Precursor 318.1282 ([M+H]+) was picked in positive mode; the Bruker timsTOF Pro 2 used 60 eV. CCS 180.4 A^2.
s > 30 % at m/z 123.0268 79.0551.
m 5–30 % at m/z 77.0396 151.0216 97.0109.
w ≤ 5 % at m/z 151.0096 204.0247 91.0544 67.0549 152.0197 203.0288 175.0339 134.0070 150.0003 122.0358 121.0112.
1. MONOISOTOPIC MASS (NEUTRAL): 317.1198
2. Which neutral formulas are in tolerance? C16H19N3O2S (+3.5 ppm), C14H21FNO4P (+5.4 ppm), C8H23N5O4S2 (+5.6 ppm), C13H20F5NS (-8.6 ppm), C10H24NO8P (-9.6 ppm); 49 CHNOPSFCl formulas within 10 ppm
3. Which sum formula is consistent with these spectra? C16H19N3O2S
4. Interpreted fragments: 151.0216 C8H7OS+; 123.0268 C7H7S+; 97.0109 C5H5S+
5. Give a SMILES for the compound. O=C(Nc1cnn(CC2CCCO2)c1)c1sccc1C1CC1
